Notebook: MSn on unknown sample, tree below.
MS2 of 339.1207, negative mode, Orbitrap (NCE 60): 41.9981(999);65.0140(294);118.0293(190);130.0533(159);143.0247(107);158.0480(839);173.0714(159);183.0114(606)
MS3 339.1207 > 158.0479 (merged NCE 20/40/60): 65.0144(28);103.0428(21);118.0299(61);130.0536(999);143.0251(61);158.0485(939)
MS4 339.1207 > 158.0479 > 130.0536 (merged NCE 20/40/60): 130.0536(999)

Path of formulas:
C16H15N6O3- -(C9H11NO3)-> C7H4N5-
Adduct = [M-H]-
Formula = C16H16N6O3
Smiles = COc1cccc(-c2cc(C(=O)Nc3cnn(CC(N)=O)c3)[nH]n2)c1
